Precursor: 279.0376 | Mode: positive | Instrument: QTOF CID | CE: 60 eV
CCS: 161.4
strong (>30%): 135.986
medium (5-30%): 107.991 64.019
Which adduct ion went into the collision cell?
[M+H]+
What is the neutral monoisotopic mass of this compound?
278.0296
m/z 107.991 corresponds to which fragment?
C5H2NS+
Molecular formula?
C11H10N4OS2
Can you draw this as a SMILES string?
CCCc1nnc(NC(=O)c2sccc2C#N)s1
